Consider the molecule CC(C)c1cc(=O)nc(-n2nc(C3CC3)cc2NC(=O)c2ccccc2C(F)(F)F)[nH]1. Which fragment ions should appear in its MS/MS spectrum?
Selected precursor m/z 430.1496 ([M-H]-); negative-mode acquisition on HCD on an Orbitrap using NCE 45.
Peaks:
41.9980; I=5
135.0556; I=13
145.0262; I=20
147.0668; I=5
148.0508; I=30
153.0660; I=100
224.0820; I=4
284.1138; I=10
294.0851; I=23
319.0800; I=10
430.1488; I=22
